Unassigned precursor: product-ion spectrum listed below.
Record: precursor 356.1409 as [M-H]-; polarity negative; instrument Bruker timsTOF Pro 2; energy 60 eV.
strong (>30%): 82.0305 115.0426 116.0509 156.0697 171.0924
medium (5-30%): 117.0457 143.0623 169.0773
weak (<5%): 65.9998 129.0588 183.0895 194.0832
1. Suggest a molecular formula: C22H19N3O2
2. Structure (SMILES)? CCc1cc(NC(=O)c2c(-c3ccccc3)noc2C)c2ccccc2n1
